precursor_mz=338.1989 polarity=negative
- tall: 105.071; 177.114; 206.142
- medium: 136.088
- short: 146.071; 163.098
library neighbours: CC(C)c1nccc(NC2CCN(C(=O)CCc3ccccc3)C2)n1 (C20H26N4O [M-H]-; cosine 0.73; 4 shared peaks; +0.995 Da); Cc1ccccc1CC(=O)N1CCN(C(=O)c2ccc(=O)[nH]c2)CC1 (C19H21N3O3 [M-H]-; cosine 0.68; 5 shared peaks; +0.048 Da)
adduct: [M-H]-
formula: C19H25N5O
fragments: 206.142 C10H16N5-; 177.114 C9H13N4-; 163.098 C8H11N4-; 136.088 C7H10N3-; 105.071 C8H9-
smiles: Cc1nnc(C2CN(C)CC23CN(C(=O)Cc2ccccc2C)C3)[nH]1
instrument: Bruker timsTOF Pro 2
collision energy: 40 eV
ccs: 187.3
